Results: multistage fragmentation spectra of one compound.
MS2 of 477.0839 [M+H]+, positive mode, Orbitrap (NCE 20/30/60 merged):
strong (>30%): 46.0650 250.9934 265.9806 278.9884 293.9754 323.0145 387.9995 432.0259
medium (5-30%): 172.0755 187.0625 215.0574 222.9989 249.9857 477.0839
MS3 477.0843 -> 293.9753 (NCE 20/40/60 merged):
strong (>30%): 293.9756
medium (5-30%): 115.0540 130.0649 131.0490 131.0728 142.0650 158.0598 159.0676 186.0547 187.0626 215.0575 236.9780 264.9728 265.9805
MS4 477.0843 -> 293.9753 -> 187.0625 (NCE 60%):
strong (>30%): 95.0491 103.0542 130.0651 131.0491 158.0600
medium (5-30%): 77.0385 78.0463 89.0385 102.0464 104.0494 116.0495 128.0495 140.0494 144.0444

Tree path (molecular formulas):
C22H26BrN2O3S+ -(C10H17NS)-> C12H9BrNO3+
Q: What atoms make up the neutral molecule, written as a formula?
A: C22H25BrN2O3S
Q: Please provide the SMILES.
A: c1ccccc1SCc1c(C(=O)OCC)c2c(CN(C)C)c(O)c(Br)cc2n1C
Q: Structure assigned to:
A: Arbidol
